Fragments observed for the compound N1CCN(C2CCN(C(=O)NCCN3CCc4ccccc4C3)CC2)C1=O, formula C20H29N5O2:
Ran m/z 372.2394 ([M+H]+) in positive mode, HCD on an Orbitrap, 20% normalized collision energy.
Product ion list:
msms = [(72.0807, 256, "C4H10N+"), (170.1289, 999, "C8H16N3O+"), (203.1180, 436, "C12H15N2O+"), (239.1501, 25, "C11H19N4O2+"), (372.2388, 206, "C20H30N5O2+")]
